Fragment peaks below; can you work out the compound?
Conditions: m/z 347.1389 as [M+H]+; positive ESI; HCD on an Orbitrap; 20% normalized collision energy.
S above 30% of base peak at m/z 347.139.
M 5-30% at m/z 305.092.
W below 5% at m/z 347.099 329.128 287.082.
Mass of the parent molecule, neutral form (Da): 346.1309
Q: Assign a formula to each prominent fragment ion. 305.092 C13H14ClN6O+
What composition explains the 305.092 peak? C13H14ClN6O+
Losses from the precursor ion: C3H6 (propene) to 305.092
Molecular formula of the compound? C16H19ClN6O
What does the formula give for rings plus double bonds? 10
Detected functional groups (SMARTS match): alcohol, aniline nitrogen, benzene ring, imidazole, pyrimidine, aryl chloride
What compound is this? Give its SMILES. CC(C)n1cnc2c(Nc3cccc(Cl)c3)nc(NCCO)nc21
